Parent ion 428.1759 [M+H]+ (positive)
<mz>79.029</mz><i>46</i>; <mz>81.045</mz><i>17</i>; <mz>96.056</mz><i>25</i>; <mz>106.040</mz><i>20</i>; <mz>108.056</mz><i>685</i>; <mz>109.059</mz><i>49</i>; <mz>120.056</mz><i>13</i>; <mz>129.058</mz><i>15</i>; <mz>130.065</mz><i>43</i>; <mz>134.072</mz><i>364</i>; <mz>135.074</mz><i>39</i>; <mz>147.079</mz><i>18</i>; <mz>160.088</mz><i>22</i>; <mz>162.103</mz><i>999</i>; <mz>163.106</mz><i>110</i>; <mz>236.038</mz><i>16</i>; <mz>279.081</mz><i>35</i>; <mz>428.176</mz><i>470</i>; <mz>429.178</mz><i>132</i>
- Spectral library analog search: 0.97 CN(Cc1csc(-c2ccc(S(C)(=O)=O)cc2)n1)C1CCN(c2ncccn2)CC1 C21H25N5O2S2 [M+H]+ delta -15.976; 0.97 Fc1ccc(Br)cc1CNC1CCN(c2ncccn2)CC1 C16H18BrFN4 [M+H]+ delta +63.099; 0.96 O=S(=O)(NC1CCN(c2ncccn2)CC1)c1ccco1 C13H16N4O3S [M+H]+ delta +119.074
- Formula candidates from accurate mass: C12H25F4N5O7 (-0.9 ppm), C21H25N5O3S (+1.9 ppm), C10H22F5N9O4 (-6.7 ppm); 147 CHNOPSFCl formulas within 10 ppm
- Elemental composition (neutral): C21H25N5O3S
- What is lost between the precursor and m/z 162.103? C12H14N2O3S
- Count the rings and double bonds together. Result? 12
- Functional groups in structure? sulfone, tertiary amine, benzene ring, piperidine, pyrimidine
- Structure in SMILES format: CN(Cc1coc(-c2ccc(S(C)(=O)=O)cc2)n1)C1CCN(c2ncccn2)CC1
- MS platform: Bruker timsTOF Pro 2
- Collision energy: stepped 20/40/60 eV
- CCS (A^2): 209.9
